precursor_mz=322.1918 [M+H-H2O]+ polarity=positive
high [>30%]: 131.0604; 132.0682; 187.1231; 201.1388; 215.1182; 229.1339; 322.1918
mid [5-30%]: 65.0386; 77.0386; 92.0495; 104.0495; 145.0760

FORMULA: C20H25N3O2
INSTRUMENT: Orbitrap ID-X, MSn scans merged into one pseudo-MS2
COLLISION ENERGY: merged NCE 20/40/45/60
